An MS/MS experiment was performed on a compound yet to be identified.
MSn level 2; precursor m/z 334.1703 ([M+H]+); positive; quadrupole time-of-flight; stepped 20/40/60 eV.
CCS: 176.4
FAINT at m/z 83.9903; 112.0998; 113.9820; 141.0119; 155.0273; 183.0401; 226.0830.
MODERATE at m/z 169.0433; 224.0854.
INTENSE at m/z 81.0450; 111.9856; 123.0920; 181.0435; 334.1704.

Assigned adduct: [M+H]+. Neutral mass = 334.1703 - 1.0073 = 333.1630 Da.
Of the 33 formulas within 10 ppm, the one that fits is C16H23N5OS (+2.1 ppm, RDBE 8).
Interpreting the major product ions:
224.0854 C10H14N3OS+, loss of C6H10N2
181.0435 C8H9N2OS+, loss of C8H15N3
169.0433 C7H9N2OS+, loss of C9H15N3
141.0119 C5H5N2OS+, loss of C11H19N3
123.0920 C7H11N2+, loss of C9H13N3OS
111.9856 C4H2NOS+, loss of C12H22N4
81.0450 C4H5N2+, loss of C12H19N3OS
These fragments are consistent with 1-{[1-(propan-2-yl)-1H-imidazol-2-yl]methyl}-4-(1,3-thiazole-4-carbonyl)-1,4-diazepane, C16H23N5OS (CC(C)n1ccnc1CN1CCCN(C(=O)c2cscn2)CC1).
